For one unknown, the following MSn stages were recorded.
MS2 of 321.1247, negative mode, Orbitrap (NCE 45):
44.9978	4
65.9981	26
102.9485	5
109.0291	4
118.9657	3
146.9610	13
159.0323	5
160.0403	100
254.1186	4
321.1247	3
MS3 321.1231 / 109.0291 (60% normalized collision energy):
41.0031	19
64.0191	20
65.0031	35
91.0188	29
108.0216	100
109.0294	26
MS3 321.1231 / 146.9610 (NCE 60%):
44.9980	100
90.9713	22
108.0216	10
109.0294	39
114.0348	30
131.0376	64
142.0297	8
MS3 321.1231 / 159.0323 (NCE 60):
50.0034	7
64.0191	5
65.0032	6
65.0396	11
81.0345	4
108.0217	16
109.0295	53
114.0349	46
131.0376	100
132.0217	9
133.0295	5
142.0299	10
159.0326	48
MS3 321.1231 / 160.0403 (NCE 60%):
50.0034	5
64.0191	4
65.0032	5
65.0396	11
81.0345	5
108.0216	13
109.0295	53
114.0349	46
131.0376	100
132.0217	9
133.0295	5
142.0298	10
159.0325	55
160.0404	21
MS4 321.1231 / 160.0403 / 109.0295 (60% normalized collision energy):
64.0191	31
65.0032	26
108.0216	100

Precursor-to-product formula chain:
C19H17N2O3-, minus C13H12N2O gives C6H5O2-
C19H17N2O3-, minus C10H12NO gives C9H5NO2-
C19H17N2O3-, minus C10H11NO gives C9H6NO2-, minus C3HN gives C6H5O2-
{"adduct": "[M-H]-", "formula": "C19H18N2O3", "smiles": "N#CC(=Cc1ccc(O)c(O)c1)C(=O)NCCCc1ccccc1", "name": "TYRPHOSTIN AG 555"}
